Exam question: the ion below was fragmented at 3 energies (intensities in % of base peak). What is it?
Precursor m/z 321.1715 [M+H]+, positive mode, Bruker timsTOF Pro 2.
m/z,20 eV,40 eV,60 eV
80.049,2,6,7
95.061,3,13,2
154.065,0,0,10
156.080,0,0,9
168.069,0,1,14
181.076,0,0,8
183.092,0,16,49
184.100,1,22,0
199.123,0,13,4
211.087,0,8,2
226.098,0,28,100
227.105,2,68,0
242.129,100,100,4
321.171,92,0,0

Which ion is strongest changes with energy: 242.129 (C14H16N3O+) at the low end, 226.098 (C13H12N3O+) at the high end.
- Chemical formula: C19H20N4O
- What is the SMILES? CN(C)c1ccc(-c2cncc(C(=O)NCc3ccc[nH]3)c2)cc1
